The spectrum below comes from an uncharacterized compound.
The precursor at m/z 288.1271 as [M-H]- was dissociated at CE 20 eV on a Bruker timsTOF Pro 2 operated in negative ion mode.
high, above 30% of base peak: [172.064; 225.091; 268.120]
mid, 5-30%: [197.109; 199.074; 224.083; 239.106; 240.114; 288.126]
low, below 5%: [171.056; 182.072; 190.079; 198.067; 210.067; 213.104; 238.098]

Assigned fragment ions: 268.120 C14H14N5O-. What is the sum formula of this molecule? C14H16FN5O. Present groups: amide, benzene ring, aryl fluoride. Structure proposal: CC(C)C(=O)Nc1cc(-n2nnnc2C2CC2)ccc1F.
